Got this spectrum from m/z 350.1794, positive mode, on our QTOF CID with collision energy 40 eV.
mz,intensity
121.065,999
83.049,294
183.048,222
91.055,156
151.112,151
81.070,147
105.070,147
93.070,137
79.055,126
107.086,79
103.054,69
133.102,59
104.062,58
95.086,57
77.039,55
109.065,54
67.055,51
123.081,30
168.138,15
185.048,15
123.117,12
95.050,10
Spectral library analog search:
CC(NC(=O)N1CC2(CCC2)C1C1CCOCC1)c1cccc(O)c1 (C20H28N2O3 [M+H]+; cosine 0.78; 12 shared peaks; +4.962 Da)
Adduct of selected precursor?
[M+H]+
Formulas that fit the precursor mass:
C19H27NO3S (+2.7 ppm), C17H29F2NS2 (+3.4 ppm), C15H27NO8 (-4.4 ppm), C13H28N5O2PS (+5.7 ppm), C12H24FN7O2S (+7.2 ppm); 37 CHNOPSFCl formulas within 10 ppm
Which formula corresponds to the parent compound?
C19H27NO3S
What's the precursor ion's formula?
C19H28NO3S+
RDB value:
7
Please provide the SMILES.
CC(NC1C2CCOC2C12CCCC2)c1ccc(S(C)(=O)=O)cc1
